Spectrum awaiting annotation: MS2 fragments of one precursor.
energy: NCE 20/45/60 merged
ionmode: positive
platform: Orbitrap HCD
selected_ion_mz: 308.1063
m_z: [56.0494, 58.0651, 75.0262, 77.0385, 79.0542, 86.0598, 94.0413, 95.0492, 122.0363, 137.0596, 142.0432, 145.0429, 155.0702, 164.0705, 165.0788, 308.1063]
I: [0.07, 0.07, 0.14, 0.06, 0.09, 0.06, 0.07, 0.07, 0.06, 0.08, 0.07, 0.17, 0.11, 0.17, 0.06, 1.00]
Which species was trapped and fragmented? [M+H]+. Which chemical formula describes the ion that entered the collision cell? C14H18N3O3S+. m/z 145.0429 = C5H9N2OS+. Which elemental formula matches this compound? C14H17N3O3S. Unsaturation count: 8. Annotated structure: COc1ccc(C=NNC2=NC(=O)C(C)(C)S2)cc1OC.
